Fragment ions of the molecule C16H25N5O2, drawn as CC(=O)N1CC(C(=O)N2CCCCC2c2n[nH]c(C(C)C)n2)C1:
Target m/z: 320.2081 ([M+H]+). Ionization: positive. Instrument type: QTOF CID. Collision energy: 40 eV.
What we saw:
mz[178.098] = 100 | mz[178.134] = 38 | mz[84.081] = 37 | mz[112.088] = 27 | mz[261.172] = 20 | mz[207.161] = 19 | mz[164.119] = 13 | mz[249.172] = 11 | mz[150.103] = 10 | mz[195.161] = 10 | mz[221.140] = 10 | mz[166.098] = 9 | mz[84.045] = 7 | mz[152.119] = 6 | mz[176.118] = 6 | mz[126.103] = 6 | mz[196.108] = 5 | mz[193.145] = 4 | mz[138.066] = 4 | mz[231.160] = 4
